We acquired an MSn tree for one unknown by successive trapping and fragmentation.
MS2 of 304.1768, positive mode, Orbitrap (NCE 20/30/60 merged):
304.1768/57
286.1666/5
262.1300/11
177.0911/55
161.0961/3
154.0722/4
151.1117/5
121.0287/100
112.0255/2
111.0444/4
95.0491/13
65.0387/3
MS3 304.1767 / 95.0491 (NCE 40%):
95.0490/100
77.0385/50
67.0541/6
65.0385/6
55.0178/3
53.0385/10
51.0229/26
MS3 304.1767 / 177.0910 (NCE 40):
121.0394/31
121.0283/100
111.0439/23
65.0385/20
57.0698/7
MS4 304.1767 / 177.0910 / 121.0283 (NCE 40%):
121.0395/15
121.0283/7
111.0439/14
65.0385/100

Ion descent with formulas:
C15H22N5O2+, minus C9H15N5O gives C6H7O+
C15H22N5O2+, minus C4H9N5 gives C11H13O2+, minus C4H8 gives C7H5O2+
ADDUCT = [M+H]+
FORMULA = C15H21N5O2
SMILES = CCCCOc1ccc(C(=O)Nc2nnn(CCC)n2)cc1
